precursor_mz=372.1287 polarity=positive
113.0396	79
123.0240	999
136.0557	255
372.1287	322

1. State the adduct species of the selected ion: [M+H]+
2. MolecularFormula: C18H18FN5OS
3. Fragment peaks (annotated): 136.0557 C8H7FN+, 123.0240 C7H4FO+
4. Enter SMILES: C(=O)(c1ccc(F)cc1)N(C)c1nc(-c2cc(NC(C)C)ncn2)cs1
5. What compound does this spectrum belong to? FITM
6. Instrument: Orbitrap ID-X
7. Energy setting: NCE 20/45/60 merged
